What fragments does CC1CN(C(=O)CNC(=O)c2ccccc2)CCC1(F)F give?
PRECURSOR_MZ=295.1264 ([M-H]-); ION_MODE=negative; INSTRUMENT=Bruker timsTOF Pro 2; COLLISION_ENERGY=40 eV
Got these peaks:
94.066 297 C6H8N-
102.033 42 C7H4N-
104.051 46 C7H6N-
105.034 45 C7H5O-
109.041 81 C5H5N2O-
116.051 999 C8H6N-
120.045 158 C7H6NO-
122.062 61
134.062 48
143.059 63 C9H7N2-
160.040 581 C9H6NO2-
CCS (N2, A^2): 163.8
